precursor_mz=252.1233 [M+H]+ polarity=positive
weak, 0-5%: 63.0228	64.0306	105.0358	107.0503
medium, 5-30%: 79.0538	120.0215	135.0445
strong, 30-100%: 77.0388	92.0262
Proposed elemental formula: C13H17NO4. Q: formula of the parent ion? C13H18NO4+. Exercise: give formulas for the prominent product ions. 135.0445 C8H7O2+; 120.0215 C7H4O2+; 92.0262 C6H4O+; 79.0538 C6H7+; 77.0388 C6H5+. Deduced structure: COc1ccccc1C(=O)NC(C(=O)O)C(C)C. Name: 2-[(2-methoxyphenyl)formamido]-3-methylbutanoic acid. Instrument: Bruker timsTOF Pro 2. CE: 60 eV. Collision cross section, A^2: 154.4.
